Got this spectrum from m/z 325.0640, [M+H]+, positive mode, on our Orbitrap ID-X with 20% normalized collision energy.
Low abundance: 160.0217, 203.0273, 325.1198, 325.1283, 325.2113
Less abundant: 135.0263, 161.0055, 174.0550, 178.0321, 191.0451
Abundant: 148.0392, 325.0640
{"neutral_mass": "324.0569", "formula": "C17H12N2O3S", "rdbe": "13", "smiles": "O=C(NN=Cc1ccc2c(c1)OCO2)c1csc2ccccc12"}
